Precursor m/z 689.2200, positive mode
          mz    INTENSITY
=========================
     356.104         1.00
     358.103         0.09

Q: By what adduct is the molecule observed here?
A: [2M+Na]+
Q: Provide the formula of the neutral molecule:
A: C16H19N3O3S
Q: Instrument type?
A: Bruker timsTOF Pro 2
Q: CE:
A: 40 eV
Q: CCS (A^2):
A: 249.1
